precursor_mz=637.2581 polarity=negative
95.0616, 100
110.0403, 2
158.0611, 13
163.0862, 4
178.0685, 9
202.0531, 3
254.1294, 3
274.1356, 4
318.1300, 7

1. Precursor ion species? [2M-H]-
2. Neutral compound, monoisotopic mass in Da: 319.1332
3. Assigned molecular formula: C16H18FN3O3
4. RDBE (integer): 9
5. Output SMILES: Cc1cc(C)n(C(C)CC(=O)Nc2cc(C(=O)O)ccc2F)n1
6. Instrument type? Bruker timsTOF Pro 2
7. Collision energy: 60 eV
8. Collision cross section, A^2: 250.7
